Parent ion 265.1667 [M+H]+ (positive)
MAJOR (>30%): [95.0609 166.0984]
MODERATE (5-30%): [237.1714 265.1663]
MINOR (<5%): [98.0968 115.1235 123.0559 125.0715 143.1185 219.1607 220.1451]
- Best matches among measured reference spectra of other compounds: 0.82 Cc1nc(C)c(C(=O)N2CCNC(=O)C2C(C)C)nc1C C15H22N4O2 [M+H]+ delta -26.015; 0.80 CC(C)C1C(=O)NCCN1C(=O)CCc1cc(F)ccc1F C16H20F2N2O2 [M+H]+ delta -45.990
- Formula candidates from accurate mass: C10H21FN4O3 (-1.3 ppm), C13H20N4O2 (+3.0 ppm), C13H28OS2 (+4.8 ppm); 8 CHNOPSFCl formulas within 10 ppm
- So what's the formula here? C13H20N4O2
- Annotate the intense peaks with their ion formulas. 237.1714 C12H21N4O+, 166.0984 C8H12N3O+, 123.0559 C6H7N2O+, 115.1235 C6H15N2+, 95.0609 C5H7N2+
- Note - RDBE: 6
- Structure, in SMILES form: O=C1NCCN(C(=O)Cc2cnn(C)c2)C1CCC
- What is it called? 4-[2-(1-methyl-1H-pyrazol-4-yl)acetyl]-3-propylpiperazin-2-one
- Which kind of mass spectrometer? Bruker timsTOF Pro 2
- Collision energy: stepped 20/40/60 eV
- CCS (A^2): 168.2
